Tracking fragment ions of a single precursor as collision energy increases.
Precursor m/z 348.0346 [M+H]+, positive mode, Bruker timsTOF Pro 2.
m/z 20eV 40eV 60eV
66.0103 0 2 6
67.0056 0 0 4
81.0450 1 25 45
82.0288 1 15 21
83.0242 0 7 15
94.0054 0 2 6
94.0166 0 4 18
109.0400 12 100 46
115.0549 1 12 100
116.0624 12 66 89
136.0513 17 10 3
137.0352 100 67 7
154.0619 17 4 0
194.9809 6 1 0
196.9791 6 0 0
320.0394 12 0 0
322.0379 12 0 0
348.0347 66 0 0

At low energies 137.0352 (C6H5N2O2+) dominates the spectrum; 115.0549 (C9H7+) does so at high energies.
Question: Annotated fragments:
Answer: 320.0394 C14H15BrN3O+; 154.0619 C6H8N3O2+; 137.0352 C6H5N2O2+; 136.0513 C6H6N3O+; 116.0624 C9H8+; 115.0549 C9H7+; 109.0400 C5H5N2O+; 94.0166 C4H2N2O+
Question: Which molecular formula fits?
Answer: C15H14BrN3O2
Question: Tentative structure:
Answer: c1(C2(NC(=O)c3ccc(OC)nn3)CC2)cccc(Br)c1
